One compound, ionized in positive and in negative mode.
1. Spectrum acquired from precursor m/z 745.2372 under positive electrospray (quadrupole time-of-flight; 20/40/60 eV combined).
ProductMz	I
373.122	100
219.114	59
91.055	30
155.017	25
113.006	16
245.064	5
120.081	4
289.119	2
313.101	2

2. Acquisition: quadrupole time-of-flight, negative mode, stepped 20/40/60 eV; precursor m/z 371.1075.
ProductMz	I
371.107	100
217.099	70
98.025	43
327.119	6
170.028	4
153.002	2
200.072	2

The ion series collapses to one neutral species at 372.1150 from 745.2372 as [2M+H]+, 372.1148 from 371.1075 as [M-H]-.
- State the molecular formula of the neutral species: C19H20N2O4S
- Determine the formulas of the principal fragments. from the [2M+H]+ precursor, 373.122 C19H21N2O4S+, 219.114 C12H15N2O2+, 155.017 C7H7O2S+, 120.081 C8H10N+, 91.055 C7H7+
- SMILES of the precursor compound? O=C(O)CC(NC(=O)C1CC(=O)N(Cc2ccccc2)C1)c1cccs1
